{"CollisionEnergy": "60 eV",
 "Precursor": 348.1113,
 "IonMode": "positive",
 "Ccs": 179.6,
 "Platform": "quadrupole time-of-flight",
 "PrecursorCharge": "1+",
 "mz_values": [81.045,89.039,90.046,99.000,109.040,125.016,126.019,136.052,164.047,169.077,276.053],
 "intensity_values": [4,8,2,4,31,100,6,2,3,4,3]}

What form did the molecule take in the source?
[M+H]+
MONOISOTOPIC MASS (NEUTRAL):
347.1037
Formula, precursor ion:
C17H19ClN3O3+
Which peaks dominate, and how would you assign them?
276.053 C13H11ClN3O2+; 125.016 C7H6Cl+; 109.040 C5H5N2O+; 89.039 C7H5+; 81.045 C4H5N2+
The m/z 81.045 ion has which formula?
C4H5N2+
To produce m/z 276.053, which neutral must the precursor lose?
C4H8O
List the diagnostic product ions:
125.016 = chlorobenzyl
Empirical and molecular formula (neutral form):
C17H18ClN3O3
Q: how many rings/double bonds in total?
10
Which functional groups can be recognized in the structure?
carboxylic acid, amide, benzene ring, pyrazole, aryl chloride
Can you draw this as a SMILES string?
n1c(C(=O)O)cc(C(=O)N(Cc2ccccc2Cl)CC2CC2)n1C
